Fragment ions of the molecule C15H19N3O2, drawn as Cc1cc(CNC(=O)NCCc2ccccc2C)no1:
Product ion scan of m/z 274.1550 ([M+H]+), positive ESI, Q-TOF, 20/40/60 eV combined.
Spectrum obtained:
strong (>30%): 113.072 [C5H9N2O+]
medium (5-30%): 84.044 [C4H6NO+] 91.054 [C7H7+] 96.044 [C5H6NO+]
weak (<5%): 93.071 [C7H9+] 119.086 [C9H11+]
